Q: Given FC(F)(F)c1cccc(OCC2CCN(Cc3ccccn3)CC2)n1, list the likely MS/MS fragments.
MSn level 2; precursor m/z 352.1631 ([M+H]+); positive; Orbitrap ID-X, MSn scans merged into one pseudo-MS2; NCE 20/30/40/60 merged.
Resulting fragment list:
65.0385 126
82.0650 51
92.0494 171
93.0572 22
96.0806 27
110.0600 305
110.0963 22
135.0440 34
189.1386 999
352.1644 38
